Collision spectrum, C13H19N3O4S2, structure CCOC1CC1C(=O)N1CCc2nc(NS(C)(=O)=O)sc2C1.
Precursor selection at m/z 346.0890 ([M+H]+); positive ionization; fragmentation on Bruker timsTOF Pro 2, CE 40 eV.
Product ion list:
> 30 %: 139.033 154.044 153.036 222.070
5–30 %: 152.028 127.032 97.011 84.021 164.094 85.029 126.026 96.045 208.055 163.087 220.053 205.009
CCS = 186.0
